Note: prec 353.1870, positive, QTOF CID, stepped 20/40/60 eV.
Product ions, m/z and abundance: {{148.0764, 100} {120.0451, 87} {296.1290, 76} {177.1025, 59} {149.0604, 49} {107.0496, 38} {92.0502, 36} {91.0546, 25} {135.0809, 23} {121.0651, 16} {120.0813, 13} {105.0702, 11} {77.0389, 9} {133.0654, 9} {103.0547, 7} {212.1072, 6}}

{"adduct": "[M+H]+", "precursor_ion": "C21H25N2O3+", "fragments": "296.1290 C18H18NO3+, 177.1025 C10H13N2O+, 149.0604 C9H9O2+, 148.0764 C9H10NO+, 120.0451 C7H6NO+, 107.0496 C7H7O+, 92.0502 C6H6N+, 91.0546 C7H7+", "diagnostic_ions": "91.0546 = benzyl/tropylium", "formula": "C21H24N2O3", "name": "N-cyclopropyl-3-[3-(2-ethoxyphenyl)propanamido]benzamide", "smiles": "CCOc1ccccc1CCC(=O)Nc1cccc(C(=O)NC2CC2)c1"}
